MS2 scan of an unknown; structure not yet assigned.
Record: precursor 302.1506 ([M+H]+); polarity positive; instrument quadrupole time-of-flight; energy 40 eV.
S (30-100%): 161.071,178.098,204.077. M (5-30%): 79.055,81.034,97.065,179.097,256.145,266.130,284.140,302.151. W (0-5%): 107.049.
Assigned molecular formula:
C16H19N3O3
SMILES:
O=C(Nc1ccc(N2CCCC2=O)cn1)C1CC2CCC1O2
